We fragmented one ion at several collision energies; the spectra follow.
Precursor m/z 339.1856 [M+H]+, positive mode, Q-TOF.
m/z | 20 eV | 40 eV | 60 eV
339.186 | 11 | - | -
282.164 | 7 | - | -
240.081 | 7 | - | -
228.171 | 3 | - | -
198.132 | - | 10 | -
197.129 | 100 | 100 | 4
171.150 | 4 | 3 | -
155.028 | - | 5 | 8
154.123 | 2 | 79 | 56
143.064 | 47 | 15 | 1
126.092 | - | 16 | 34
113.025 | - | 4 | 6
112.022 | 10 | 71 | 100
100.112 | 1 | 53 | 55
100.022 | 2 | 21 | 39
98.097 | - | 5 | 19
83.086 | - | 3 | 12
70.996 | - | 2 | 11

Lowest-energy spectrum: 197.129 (C10H17N2O2+) on top. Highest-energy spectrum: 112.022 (C5H6NS+) on top.
1. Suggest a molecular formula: C16H26N4O2S
2. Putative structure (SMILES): Cc1ncc(CN(C)C(=O)NCCC(=O)N2CCCCCC2)s1
3. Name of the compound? 1-[3-(azepan-1-yl)-3-oxopropyl]-3-methyl-3-[(2-methyl-1,3-thiazol-5-yl)methyl]urea
